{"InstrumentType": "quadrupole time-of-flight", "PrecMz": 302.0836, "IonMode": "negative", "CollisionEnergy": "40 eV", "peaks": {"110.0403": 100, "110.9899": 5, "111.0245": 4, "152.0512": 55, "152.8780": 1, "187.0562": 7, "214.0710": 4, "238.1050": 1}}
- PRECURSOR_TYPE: [M-H]-
- What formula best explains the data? C16H14FNO4
- Inferred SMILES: O=C(O)CC(=O)NCc1ccccc1Oc1cccc(F)c1
